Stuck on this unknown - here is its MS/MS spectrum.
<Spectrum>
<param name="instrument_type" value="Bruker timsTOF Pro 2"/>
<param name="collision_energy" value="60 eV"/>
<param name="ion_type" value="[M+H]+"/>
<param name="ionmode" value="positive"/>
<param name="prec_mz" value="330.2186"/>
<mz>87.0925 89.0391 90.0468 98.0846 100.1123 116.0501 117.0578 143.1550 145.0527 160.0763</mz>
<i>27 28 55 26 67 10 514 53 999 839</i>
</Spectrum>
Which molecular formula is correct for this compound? C19H27N3O2
Predicted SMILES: COc1ccc2[nH]cc(CC(=O)N3CCN(C)CC3C(C)C)c2c1
